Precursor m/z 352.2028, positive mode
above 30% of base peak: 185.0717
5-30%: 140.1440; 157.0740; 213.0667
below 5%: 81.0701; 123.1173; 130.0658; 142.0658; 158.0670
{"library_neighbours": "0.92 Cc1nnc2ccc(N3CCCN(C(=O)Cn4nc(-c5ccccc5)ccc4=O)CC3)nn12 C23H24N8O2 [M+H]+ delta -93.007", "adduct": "[M+H]+", "candidate_formulas": "C15H31Cl2N5 (-0.4 ppm), C21H25N3O2 (+2.4 ppm), C18H29ClF3N (+4.2 ppm), C16H26ClN7 (+4.8 ppm); 31 CHNOPSFCl formulas within 10 ppm", "formula": "C21H25N3O2", "precursor_ion": "C21H26N3O2+", "fragments": "213.0667 C12H9N2O2+, 185.0717 C11H9N2O+, 140.1440 C9H18N+, 81.0701 C6H9+", "rdbe": "11", "smiles": "O=C(Cn1nc(-c2ccccc2)ccc1=O)N1CCCC2(CCCC2)C1", "instrument": "Bruker timsTOF Pro 2", "collision_energy": "40 eV", "ccs": "184.0"}
